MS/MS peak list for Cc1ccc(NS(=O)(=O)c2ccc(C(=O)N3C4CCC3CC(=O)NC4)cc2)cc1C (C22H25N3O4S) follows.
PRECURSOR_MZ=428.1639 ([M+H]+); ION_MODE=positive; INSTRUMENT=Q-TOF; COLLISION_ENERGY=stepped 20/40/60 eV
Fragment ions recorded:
big peaks, > 30 %: [121.089 [C8H11N+] 224.107]
mid-size peaks, 5–30 %: [106.066 [C7H8N+] 120.081 [C8H10N+] 181.089 196.113 386.154 [C20H24N3O3S+] 428.164 [C22H26N3O4S+]]
small peaks, ≤ 5 %: [82.066 [C5H8N+] 104.026 180.081 [C13H10N+] 364.203 410.153 [C22H24N3O3S+]]
Collision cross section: 208.5
